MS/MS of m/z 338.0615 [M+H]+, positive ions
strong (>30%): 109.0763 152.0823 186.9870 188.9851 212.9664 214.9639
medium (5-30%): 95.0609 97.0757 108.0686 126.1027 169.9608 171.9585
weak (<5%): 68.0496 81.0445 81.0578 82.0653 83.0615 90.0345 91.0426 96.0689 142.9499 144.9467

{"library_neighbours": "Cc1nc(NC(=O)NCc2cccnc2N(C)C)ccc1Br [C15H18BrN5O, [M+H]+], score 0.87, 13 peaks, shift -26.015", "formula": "C13H16BrN5O", "smiles": "Cc1nc(NC(=O)NCCc2ccnn2C)ccc1Br", "instrument": "Bruker timsTOF Pro 2", "collision_energy": "40 eV", "ccs": "165.3"}
